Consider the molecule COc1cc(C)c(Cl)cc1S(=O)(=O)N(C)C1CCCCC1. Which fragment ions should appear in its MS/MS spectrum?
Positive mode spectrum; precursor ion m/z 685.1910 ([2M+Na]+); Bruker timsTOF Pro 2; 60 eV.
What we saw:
354.0901	100	C15H22ClNNaO3S+
250.0266	10
